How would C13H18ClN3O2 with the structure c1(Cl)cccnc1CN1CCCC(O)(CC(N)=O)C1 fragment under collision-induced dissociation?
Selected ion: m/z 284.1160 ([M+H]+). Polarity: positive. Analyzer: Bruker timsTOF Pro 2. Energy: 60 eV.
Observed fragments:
(79.055, 10),(80.051, 20),(81.058, 11),(82.066, 9),(90.035, 34),(94.067, 19),(96.082, 100),(99.001, 19)
(112.077, 13),(126.012, 83),(127.019, 16)
CCS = 161.3
